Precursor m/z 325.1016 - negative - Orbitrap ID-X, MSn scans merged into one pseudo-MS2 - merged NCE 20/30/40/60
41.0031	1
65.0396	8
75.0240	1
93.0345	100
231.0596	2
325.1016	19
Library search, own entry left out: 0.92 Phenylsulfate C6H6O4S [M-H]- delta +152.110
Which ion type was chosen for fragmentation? [M-H]-
Provide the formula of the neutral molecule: C18H18N2O2S
What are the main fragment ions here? 93.0345 C6H5O-; 65.0396 C5H5-
What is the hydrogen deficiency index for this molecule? 11
Structure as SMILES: N#Cc1c(NC(=O)CCOc2ccccc2)sc2c1CCCC2
